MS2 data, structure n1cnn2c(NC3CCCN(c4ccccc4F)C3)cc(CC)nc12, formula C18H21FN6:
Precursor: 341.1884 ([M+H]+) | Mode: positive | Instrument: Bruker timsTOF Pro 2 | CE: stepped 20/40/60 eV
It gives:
122.0406:17[C7H5FN+] 124.0561:4[C7H7FN+] 136.0561:7[C8H7FN+] 150.0720:11[C9H9FN+] 178.1037:100[C11H13FN+] 341.1891:43[C18H22FN6+]
